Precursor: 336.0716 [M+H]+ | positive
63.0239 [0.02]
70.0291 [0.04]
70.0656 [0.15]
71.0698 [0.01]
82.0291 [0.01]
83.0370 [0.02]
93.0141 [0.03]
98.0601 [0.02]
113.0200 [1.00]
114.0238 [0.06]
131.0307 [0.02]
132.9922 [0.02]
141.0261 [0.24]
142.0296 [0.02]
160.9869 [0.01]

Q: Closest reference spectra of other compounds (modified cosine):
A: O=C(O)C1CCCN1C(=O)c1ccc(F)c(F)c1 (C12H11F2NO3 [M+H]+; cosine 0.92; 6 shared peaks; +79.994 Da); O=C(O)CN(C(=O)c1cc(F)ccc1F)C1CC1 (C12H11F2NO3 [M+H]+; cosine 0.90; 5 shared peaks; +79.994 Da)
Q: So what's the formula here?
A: C13H15F2NO5S
Q: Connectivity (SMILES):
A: COC(=O)C1CN(S(=O)(=O)c2ccc(F)c(F)c2)CC(C)O1
Q: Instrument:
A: Bruker timsTOF Pro 2
Q: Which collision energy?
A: 60 eV
Q: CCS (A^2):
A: 174.8
